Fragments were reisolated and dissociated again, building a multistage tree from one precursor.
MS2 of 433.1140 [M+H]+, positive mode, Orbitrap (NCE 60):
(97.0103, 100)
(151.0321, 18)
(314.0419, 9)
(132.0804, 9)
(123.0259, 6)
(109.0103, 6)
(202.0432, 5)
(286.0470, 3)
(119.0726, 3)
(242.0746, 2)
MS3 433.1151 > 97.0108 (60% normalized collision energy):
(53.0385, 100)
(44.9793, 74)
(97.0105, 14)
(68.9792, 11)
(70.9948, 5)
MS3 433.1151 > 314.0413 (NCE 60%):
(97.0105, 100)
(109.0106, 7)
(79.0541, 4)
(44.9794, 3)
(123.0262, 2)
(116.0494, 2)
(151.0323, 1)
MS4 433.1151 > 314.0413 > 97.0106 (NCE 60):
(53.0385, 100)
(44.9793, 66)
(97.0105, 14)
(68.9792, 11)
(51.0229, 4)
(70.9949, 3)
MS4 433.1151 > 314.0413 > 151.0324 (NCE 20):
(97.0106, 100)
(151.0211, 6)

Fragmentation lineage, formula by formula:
C23H21N4OS2+ -(C18H16N4OS)-> C5H5S+
C23H21N4OS2+ -(C8H9N)-> C15H12N3OS2+ -(C10H7N3OS)-> C5H5S+
formula: C23H20N4OS2
smiles: O=C(CSc1nnc(Cc2cccs2)n1-c1ccccc1)N1CCc2ccccc21
